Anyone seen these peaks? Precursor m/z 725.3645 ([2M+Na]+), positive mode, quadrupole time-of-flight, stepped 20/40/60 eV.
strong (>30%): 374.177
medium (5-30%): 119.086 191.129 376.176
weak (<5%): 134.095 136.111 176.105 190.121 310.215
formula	C19H29NO3S
fragments	374.177 C19H29NNaO3S+; 134.095 C7H13NNa+; 119.086 C9H11+
rdbe	6
name	2-[(2,5-dimethylphenyl)methanesulfonyl]-N-(4-methylcyclohexyl)propanamide
smiles	Cc1ccc(C)c(CS(=O)(=O)C(C)C(=O)NC2CCC(C)CC2)c1
